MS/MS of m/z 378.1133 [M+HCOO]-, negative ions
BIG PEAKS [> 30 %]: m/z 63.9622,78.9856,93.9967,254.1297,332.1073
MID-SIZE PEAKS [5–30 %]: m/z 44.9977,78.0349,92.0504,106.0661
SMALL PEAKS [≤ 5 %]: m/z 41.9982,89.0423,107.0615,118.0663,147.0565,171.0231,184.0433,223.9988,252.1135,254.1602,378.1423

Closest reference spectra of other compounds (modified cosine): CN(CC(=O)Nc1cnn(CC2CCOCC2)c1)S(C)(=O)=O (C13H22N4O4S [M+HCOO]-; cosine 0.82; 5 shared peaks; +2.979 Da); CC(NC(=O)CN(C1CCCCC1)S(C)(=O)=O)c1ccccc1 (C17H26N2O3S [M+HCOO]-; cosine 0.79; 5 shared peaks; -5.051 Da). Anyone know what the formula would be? C16H19N3O3S. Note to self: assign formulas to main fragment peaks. 332.1073 C16H18N3O3S-; 254.1297 C15H16N3O-; 106.0661 C7H8N-; 93.9967 CH4NO2S-; 92.0504 C6H6N-; 78.9856 CH3O2S-; 78.0349 C5H4N-; 63.9622 O2S-. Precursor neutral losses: CH2O2 (formic acid from the adduct) to 332.1073. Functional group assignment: amide, aniline nitrogen, sulfonamide, benzene ring, pyridine. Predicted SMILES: c1(C)ccc(N(CC(=O)NCc2ccncc2)S(C)(=O)=O)cc1. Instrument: Orbitrap ID-X, MSn scans merged into one pseudo-MS2. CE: NCE 15/20/40/60 merged.
